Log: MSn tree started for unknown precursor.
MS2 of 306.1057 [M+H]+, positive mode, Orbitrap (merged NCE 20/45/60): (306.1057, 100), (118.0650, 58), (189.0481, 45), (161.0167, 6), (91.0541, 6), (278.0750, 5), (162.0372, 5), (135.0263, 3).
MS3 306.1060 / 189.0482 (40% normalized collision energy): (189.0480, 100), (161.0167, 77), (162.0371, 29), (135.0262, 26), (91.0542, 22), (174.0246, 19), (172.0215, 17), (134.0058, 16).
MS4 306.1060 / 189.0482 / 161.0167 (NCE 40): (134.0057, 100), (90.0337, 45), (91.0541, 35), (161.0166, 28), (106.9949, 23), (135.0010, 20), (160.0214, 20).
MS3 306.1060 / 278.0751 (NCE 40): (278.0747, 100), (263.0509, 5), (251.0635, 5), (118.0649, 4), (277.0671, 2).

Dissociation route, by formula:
C18H16N3S+, minus C8H7N gives C10H9N2S+, minus C2H4 gives C8H5N2S+
C18H16N3S+, minus C2H4 gives C16H12N3S+
Deduce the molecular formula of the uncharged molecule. C18H15N3S
Best-matching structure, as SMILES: N#Cc1c(N=Cc2c[nH]c3ccccc23)sc2c1CCCC2
